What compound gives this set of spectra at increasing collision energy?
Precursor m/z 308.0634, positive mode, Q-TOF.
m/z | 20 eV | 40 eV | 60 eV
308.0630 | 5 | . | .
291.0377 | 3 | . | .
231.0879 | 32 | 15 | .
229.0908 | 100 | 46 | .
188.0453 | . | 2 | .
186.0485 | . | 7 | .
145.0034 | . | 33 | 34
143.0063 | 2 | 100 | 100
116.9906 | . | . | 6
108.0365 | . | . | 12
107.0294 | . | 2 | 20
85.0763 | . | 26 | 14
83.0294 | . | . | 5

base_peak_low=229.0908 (C11H15ClFN2+); base_peak_high=143.0063 (C7H5ClF+)
{"adduct": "[M+H]+", "fragments": "229.0908 C11H15ClFN2+; 143.0063 C7H5ClF+; 108.0365 C7H5F+; 107.0294 C7H4F+; 85.0763 C4H9N2+", "formula": "C11H15ClFN3O2S", "smiles": "NS(=O)(=O)N1CCN(Cc2cc(F)ccc2Cl)CC1", "name": "4-[(2-chloro-5-fluorophenyl)methyl]piperazine-1-sulfonamide"}
